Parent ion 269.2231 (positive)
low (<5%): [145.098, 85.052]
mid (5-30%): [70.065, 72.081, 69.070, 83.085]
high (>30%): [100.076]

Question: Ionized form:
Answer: [M+H]+
Question: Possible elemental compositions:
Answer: C15H28N2O2 (+2.8 ppm), C8H25FN8O (+8.5 ppm)
Question: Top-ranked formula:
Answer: C15H28N2O2
Question: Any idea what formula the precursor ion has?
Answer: C15H29N2O2+
Question: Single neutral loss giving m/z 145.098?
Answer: C9H16
Question: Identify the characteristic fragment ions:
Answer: 100.076 = methylene-morpholinium
Question: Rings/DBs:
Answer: 3
Question: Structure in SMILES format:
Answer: CCCCC(NC(=O)C1CN(C)CCO1)C1CCC1
Question: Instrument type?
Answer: Bruker timsTOF Pro 2
Question: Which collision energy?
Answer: 40 eV
Question: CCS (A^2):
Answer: 178.5
